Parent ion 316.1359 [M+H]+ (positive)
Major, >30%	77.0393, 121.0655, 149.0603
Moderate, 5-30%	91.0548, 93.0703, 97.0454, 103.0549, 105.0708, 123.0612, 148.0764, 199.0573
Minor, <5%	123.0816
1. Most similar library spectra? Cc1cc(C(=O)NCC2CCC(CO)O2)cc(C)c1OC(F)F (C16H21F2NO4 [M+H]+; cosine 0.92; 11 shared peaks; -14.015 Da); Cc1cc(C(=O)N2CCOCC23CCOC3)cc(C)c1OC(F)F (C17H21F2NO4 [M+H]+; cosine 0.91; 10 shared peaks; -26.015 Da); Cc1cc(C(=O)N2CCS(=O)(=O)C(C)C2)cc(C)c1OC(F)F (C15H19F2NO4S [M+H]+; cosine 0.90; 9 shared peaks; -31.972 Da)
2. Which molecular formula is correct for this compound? C15H19F2NO4
3. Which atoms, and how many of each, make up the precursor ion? C15H20F2NO4+
4. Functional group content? amide; alcohol; benzene ring
5. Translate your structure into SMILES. Cc1cc(C(=O)NC2(CO)CCOC2)cc(C)c1OC(F)F
6. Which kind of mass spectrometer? Bruker timsTOF Pro 2
7. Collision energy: 60 eV
8. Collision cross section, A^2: 172.6
